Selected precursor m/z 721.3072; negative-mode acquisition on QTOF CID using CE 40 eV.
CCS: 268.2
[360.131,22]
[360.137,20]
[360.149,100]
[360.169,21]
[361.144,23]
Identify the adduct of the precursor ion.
[2M-H]-
Formula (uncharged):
C19H24ClN3O2
